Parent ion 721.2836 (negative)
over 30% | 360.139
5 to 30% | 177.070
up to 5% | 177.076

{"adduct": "[2M-H]-", "neutral_mass": "361.1460", "formula": "C18H23N3O3S", "smiles": "C1CC(CS(N)(=O)=O)CCN1C(=O)NCc1ccc2ccccc2c1", "name": "N-[(naphthalen-2-yl)methyl]-4-(sulfamoylmethyl)piperidine-1-carboxamide", "instrument": "Bruker timsTOF Pro 2", "collision_energy": "20 eV", "ccs": "259.6"}
